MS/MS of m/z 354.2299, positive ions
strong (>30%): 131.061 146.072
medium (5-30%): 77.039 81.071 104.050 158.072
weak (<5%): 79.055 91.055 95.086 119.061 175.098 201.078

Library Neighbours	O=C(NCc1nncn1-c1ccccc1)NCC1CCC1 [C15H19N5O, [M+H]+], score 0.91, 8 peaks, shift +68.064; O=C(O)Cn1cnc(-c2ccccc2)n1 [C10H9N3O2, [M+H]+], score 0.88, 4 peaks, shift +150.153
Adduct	[M+H]+
Neutral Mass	353.2216
Candidate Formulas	C20H27N5O (+3.0 ppm), C16H32FNO6 (+3.6 ppm), C15H33FN3O3P (-4.9 ppm), C14H32FN5O2S (-9.8 ppm); 22 CHNOPSFCl formulas within 10 ppm
Formula	C20H27N5O
Name	1-[(4-phenyl-4H-1,2,4-triazol-3-yl)methyl]-3-{1,7,7-trimethylbicyclo[2.2.1]heptan-2-yl}urea
Smiles	C1CC2CC(NC(=O)NCc3nncn3-c3ccccc3)C1(C)C2(C)C
Instrument	Bruker timsTOF Pro 2
Collision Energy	60 eV
Ccs	194.4
